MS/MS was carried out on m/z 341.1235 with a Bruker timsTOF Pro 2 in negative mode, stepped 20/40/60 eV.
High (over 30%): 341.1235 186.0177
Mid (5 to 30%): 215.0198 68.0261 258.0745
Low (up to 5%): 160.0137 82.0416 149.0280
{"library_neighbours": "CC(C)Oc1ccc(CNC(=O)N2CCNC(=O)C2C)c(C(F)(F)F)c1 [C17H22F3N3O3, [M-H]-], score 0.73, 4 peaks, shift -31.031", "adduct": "[M-H]-", "formula": "C15H17F3N4O2", "smiles": "O(c1ccc(CNC(=O)Cn2cncn2)c(C(F)(F)F)c1)C(C)C"}
